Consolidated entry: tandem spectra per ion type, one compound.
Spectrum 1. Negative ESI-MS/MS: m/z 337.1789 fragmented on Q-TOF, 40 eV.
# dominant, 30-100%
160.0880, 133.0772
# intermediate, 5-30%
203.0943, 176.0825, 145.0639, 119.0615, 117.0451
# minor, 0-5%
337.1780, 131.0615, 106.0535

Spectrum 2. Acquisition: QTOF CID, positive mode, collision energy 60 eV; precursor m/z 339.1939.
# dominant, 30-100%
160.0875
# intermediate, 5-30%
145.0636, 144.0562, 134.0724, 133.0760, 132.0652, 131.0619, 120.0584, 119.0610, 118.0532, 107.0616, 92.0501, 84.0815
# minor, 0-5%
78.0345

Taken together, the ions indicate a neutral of 338.1862 from 337.1789 as [M-H]-; 338.1866 from 339.1939 as [M+H]+.
Give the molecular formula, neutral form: C18H22N6O. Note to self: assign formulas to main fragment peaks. from the [M+H]+ precursor, 160.0875 C9H10N3+; 134.0724 C7H8N3+; 133.0760 C8H9N2+; 119.0610 C7H7N2+; 92.0501 C6H6N+. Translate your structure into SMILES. Cc1cc(C(=O)N2CCCCC2c2ncc[nH]2)c2c(C)nn(C)c2n1. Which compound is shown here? 2-(1H-imidazol-2-yl)-1-{1,3,6-trimethyl-1H-pyrazolo[3,4-b]pyridine-4-carbonyl}piperidine.
